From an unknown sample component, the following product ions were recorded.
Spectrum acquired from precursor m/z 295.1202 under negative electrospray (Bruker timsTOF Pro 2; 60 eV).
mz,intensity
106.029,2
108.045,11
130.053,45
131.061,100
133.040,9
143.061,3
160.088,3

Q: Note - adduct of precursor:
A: [M-H]-
Q: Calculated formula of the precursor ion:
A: C16H15N4O2-
Q: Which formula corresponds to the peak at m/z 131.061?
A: C8H7N2-
Q: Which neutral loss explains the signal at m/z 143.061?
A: C7H8N2O2
Q: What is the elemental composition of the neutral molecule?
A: C16H16N4O2
Q: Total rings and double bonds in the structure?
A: 11
Q: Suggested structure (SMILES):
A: Cc1ccc(C(=O)NCCc2nc3ccccc3[nH]2)c(=O)[nH]1
